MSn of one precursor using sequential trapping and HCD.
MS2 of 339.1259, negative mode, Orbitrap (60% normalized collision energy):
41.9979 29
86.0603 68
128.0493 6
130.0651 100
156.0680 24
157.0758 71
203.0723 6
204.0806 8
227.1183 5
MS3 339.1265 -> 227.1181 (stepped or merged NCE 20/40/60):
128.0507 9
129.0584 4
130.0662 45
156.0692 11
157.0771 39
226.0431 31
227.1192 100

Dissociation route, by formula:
C20H20ClN2O- -(C6H5Cl)-> C14H15N2O-
adduct: [M-H]-
formula: C20H21ClN2O
smiles: CC(C)C(=O)NCC(c1ccccc1Cl)c1c[nH]c2ccccc12
